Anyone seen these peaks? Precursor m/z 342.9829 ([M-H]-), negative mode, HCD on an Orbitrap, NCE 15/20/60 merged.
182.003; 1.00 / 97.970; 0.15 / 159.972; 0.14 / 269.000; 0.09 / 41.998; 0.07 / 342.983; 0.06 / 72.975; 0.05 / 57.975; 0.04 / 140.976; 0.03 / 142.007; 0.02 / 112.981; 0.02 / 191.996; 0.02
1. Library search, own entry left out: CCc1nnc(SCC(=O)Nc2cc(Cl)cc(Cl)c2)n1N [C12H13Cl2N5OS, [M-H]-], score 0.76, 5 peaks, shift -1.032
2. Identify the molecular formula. C12H10Cl2N4O2S
3. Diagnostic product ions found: 41.998 = cyanate
4. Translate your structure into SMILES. Cc1n[nH]c(SCC(=O)Nc2c(Cl)cccc2Cl)nc1=O
